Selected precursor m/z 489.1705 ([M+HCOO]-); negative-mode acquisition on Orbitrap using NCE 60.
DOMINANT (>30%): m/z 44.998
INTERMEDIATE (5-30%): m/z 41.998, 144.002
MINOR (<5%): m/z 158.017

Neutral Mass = 444.1728
Candidate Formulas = C23H26ClFN4O2 (-1.2 ppm), C24H30ClN2O2P (-2.4 ppm), C21H25ClF4N4 (+4.3 ppm), C13H26F6N6O2S (-4.3 ppm), C24H29O6P (+4.8 ppm); 105 CHNOPSFCl formulas within 5 ppm
Formula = C23H26ClFN4O2
Fragments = 144.002 C6H4ClFN-; 41.998 CNO-
Smiles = NC(=O)C1(c2ccccc2)CCN(C(=O)NC2CCN(c3ccc(Cl)c(F)c3)C2)CC1
